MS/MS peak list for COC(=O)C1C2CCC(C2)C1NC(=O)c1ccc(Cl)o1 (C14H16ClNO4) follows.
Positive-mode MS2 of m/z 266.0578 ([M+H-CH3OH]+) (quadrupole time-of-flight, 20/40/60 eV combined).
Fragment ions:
65.039 <9> = C5H5+,
72.984 <4> = C3H2Cl+,
77.039 <6> = C6H5+,
91.055 <6> = C7H7+,
93.034 <49> = C6H5O+,
93.070 <5> = C7H9+,
121.065 <100> = C8H9O+,
128.974 <13> = C5H2ClO2+,
266.058 <16> = C13H13ClNO3+
CCS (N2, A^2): 155.9
